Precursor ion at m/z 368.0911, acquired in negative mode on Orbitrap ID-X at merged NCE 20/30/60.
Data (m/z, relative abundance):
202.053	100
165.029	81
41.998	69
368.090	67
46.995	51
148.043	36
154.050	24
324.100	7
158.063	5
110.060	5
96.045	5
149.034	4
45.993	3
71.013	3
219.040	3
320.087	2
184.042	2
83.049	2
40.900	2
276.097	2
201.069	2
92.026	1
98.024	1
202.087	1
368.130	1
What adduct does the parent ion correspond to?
[M-H]-
Formulas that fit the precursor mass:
C14H14F3N7S (+0.1 ppm), C15H19N3O6S (-2.9 ppm), C9H23ClF2N5O2PS (+4.6 ppm); 65 CHNOPSFCl formulas within 5 ppm
Formula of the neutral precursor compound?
C15H19N3O6S
Telltale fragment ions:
41.998 = cyanate
Please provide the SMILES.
CSCCC(NC(=O)CCNC(=O)c1ccc([N+](=O)[O-])cc1)C(=O)O
